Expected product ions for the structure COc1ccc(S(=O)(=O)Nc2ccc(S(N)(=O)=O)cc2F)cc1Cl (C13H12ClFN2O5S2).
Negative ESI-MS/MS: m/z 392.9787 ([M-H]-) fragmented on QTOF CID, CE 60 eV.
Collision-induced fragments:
"mass/charge","Rel. Int.","assignment"
"125.9879","31",""
"126.9956","26","C6H4ClO-"
"141.9824","17",""
"172.9959","17",""
"212.9989","47",""
"214.0059","37",""
"215.0146","27",""
"229.0178","25",""
"230.0003","16",""
"233.0049","25",""
"234.0118","18",""
"250.0101","100","C12H9ClNOS-"
CCS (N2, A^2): 185.5
